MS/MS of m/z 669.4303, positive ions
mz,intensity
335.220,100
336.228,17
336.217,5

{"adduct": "[2M+H]+", "formula": "C16H26N6O2", "precursor_ion": "C32H53N12O4+", "instrument": "Bruker timsTOF Pro 2", "collision_energy": "20 eV", "ccs": "246.0"}
